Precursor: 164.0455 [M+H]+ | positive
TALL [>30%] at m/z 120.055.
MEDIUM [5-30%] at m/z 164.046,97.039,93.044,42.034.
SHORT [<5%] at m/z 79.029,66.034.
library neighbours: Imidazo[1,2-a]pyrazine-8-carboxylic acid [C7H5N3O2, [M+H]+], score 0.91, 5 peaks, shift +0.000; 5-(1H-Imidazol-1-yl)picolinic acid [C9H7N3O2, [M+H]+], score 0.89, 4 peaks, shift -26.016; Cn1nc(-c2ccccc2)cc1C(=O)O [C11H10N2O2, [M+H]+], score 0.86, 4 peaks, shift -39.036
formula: C7H5N3O2
fragments: 120.055 C6H6N3+
neutral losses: CO2 (carbon dioxide) to 120.055
smiles: O=C(O)c1cnc2cccnn12
instrument: Orbitrap ID-X
collision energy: NCE 30%
